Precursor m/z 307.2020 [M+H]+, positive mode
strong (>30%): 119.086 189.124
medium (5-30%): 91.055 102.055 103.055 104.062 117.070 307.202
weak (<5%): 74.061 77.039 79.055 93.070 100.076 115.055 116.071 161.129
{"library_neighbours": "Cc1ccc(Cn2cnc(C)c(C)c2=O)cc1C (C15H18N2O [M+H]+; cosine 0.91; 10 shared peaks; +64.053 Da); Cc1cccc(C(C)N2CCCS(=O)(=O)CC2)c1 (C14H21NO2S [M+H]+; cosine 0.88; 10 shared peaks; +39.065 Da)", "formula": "C17H26N2O3", "smiles": "Cc1cccc(C(C)N2CCOC(CN(C)CC(=O)O)C2)c1", "instrument": "Bruker timsTOF Pro 2", "collision_energy": "stepped 20/40/60 eV", "ccs": "174.7"}
